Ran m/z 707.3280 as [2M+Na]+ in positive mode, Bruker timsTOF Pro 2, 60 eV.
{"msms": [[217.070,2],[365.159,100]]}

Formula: C18H22N4O3
